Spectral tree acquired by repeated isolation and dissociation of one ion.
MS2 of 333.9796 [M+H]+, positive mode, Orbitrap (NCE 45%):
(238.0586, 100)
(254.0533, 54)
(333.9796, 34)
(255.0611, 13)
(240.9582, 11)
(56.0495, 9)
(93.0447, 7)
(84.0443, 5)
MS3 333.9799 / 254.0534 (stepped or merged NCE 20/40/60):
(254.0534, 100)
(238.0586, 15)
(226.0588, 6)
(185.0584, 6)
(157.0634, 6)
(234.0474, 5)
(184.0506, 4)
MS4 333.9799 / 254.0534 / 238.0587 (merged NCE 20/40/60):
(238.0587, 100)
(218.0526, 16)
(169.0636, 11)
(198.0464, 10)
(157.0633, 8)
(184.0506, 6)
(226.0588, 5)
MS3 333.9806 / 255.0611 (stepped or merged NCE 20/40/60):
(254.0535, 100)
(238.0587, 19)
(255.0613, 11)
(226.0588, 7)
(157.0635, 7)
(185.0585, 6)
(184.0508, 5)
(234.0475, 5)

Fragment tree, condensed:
C11H8BrF3N3O+, minus BrH gives C11H7F3N3O+, minus O gives C11H7F3N3+
C11H8BrF3N3O+, minus Br gives C11H8F3N3O+
Q: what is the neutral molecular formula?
C11H7BrF3N3O
Best-matching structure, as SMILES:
Oc1cccnc1Nc1ncc(C(F)(F)F)cc1Br
